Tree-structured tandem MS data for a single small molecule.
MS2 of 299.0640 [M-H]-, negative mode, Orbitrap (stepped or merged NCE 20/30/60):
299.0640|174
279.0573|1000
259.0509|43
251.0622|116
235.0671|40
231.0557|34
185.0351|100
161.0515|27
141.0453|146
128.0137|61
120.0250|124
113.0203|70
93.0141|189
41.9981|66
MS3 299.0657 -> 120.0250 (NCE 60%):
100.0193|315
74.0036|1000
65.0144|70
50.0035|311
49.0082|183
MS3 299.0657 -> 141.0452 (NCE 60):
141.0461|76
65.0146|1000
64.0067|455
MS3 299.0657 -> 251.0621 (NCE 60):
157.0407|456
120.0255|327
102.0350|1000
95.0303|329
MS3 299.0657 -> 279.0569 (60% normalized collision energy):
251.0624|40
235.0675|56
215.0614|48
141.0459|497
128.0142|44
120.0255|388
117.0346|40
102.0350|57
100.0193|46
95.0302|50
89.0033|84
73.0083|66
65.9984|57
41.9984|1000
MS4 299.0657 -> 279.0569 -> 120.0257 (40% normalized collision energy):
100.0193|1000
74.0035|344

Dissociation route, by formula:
C16H9F2N2O2- -(C9H6FNO2)-> C7H3FN-
C16H9F2N2O2- -(C7H4F2O2)-> C9H5N2-
C16H9F2N2O2- -(CHFO)-> C15H8FN2O-
C16H9F2N2O2- -(FH)-> C16H8FN2O2- -(C9H5NO2)-> C7H3FN-
Formula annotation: C16H10F2N2O2. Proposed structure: O=C(Nc1nc(-c2ccccc2)co1)c1ccc(F)cc1F.
